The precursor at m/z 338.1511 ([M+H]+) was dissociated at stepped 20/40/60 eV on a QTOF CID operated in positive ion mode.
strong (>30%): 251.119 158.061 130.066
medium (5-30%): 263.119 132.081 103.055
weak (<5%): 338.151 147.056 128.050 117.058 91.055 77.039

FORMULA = C19H19N3O3
SMILES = C(=O)(Nc1ccc(CNC(=O)OC)cc1)c1cccc2c1ccn2C
